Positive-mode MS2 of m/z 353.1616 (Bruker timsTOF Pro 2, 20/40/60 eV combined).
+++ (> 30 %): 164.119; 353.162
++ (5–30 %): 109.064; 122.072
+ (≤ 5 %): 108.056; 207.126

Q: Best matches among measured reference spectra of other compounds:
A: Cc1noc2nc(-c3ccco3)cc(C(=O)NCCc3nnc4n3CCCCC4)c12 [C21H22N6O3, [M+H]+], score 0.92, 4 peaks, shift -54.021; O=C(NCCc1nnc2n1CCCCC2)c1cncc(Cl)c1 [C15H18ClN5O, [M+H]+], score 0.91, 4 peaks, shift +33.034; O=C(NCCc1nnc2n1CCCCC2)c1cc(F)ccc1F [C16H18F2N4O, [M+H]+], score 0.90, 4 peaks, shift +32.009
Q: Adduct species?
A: [M+H]+
Q: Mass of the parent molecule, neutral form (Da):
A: 352.1535
Q: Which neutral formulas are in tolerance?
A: C19H20N4O3 (+2.2 ppm), C15H28O7S (-3.6 ppm), C14H26F2N4S2 (-6.7 ppm), C9H21ClF4N8 (+8.3 ppm); 57 CHNOPSFCl formulas within 10 ppm
Q: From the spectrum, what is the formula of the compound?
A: C19H20N4O3
Q: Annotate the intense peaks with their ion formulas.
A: 207.126 C10H15N4O+, 164.119 C9H14N3+, 122.072 C6H8N3+, 108.056 C5H6N3+
Q: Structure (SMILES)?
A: O=C(NCCc1nnc2n1CCCCC2)c1cc(=O)c2ccccc2o1
